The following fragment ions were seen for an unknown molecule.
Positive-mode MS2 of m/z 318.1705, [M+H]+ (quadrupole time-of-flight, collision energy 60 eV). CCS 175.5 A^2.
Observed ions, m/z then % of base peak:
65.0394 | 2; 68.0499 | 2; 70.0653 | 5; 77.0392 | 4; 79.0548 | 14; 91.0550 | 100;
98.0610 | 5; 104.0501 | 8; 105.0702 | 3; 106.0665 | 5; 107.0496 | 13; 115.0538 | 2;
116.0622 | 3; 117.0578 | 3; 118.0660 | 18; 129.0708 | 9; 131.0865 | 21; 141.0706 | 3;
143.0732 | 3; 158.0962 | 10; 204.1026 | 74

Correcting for [M+H]+, the parent compound comes out at 318.1705 - 1.0073 = 317.1632 Da.
Neutral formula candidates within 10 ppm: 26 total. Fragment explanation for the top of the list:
C11H23N7O2S -0.5 ppm, 91%
C18H23NO4 +1.6 ppm, 99%
C16H20FN5O -6.2 ppm, 100%
C11H20FN7O3 +6.5 ppm, 93%
C18H24ClN3 -8.4 ppm, 74%
Fragment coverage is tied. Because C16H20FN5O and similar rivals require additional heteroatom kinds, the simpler C18H23NO4 is chosen (+1.6 ppm; RDBE 8).
So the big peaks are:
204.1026 C12H14NO2+, loss of C6H10O2
131.0865 C10H11+, loss of C8H13NO4
118.0660 C8H8N+, loss of C10H16O4
91.0550 C7H7+, loss of C11H17NO4; benzyl/tropylium
79.0548 C6H7+, loss of C12H17NO4
Fragment-to-structure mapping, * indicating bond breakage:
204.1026 *OC(C(=O)N1CCC(*)C1)c1ccccc1
91.0550 *C(*)c1ccccc1
79.0548 *c1ccccc1
Annotation: O=C(O)C1CCN(C(=O)C(OC2CCCC2)c2ccccc2)C1, C18H23NO4
